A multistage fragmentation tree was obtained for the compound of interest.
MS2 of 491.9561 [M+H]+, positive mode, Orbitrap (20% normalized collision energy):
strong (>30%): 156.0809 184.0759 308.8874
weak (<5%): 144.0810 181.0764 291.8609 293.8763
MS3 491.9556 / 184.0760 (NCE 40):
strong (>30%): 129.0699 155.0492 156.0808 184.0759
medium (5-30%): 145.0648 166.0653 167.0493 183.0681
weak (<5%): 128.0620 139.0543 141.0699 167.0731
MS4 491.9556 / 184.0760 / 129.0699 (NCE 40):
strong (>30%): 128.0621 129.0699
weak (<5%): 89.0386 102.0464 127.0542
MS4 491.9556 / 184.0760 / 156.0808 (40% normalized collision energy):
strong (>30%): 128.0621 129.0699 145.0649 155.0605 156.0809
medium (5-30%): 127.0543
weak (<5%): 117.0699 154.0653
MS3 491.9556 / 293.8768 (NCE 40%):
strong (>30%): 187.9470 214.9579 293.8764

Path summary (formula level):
C19H16Br2N3O3+, minus C7H6Br2N2O2 gives C12H10NO+, minus C2HNO gives C10H9+
C19H16Br2N3O3+, minus C7H6Br2N2O2 gives C12H10NO+, minus CO gives C11H10N+
C19H16Br2N3O3+, minus C12H10N2O gives C7H6Br2NO2+
{"formula": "C19H15Br2N3O3", "smiles": "O=C(CNc1ccc2ccccc2c1)NN=Cc1cc(Br)c(O)c(Br)c1O", "name": "Glycine, N-2-naphthalenyl-, 2-[(3,5-dibromo-2,4-dihydroxyphenyl)methylene]hydrazide"}
